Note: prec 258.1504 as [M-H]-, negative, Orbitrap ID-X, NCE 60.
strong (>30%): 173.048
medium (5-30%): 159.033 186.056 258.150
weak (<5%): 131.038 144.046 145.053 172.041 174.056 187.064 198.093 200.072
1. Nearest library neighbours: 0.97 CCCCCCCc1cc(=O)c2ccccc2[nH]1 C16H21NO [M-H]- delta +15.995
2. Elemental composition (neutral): C16H21NO2
3. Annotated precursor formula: C16H20NO2-
4. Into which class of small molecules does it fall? Organoheterocyclic compounds / Quinolines and derivatives
5. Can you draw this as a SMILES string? c1(CCCCCCC)[nH]c2ccccc2c(=O)c1O
6. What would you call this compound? 2-HEPTYL-3-HYDROXY-4-QUINOLONE
7. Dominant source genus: Pseudomonas
